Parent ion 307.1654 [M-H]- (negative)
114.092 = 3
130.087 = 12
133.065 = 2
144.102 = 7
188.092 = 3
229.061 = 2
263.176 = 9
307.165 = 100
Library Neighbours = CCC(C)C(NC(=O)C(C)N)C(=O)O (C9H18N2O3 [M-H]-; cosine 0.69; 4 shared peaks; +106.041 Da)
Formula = C16H24N2O4
Neutral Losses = CO2 (carbon dioxide) to 263.176
Np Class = Amino acids and Peptides; Small peptides; Dipeptides
Smiles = CC(C)CC(NC(=O)C(O)C(N)Cc1ccccc1)C(=O)O
Name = Bestatin
Reported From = Streptomyces olivoreticuli, Streptomyces abikoensis
Instrument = Orbitrap ID-X
Collision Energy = NCE 20
